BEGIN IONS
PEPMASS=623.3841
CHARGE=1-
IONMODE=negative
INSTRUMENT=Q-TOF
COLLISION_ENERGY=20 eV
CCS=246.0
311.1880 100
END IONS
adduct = [2M-H]-
neutral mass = 312.1950
formula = C18H24N4O
fragments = 311.1880 C18H23N4O-
rdbe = 9
